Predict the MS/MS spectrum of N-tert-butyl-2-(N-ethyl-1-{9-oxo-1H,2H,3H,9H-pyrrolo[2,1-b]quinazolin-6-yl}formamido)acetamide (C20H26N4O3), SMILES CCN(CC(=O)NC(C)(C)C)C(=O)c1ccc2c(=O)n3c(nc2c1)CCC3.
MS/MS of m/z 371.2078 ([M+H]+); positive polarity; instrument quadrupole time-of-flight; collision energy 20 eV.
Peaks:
199.0875:9 213.0666:41 270.1240:21 298.1191:100
Collision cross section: 199.8
